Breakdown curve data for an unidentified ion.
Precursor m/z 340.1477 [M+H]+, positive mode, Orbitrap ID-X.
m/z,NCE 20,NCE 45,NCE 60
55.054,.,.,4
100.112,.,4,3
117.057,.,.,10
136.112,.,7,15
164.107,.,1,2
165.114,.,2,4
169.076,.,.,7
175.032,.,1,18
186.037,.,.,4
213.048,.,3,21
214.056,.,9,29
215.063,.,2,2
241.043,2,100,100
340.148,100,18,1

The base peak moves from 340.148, C19H22N3OS+, at the lowest energy to 241.043, C13H9N2OS+, at the highest.
Fragmentation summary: 241.043 C13H9N2OS+; 214.056 C12H10N2S+; 213.048 C12H9N2S+
Composition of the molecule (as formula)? C19H21N3OS
Propose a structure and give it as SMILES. CC1CCN(C(=O)Cc2csc3nc(-c4ccccc4)cn23)CC1
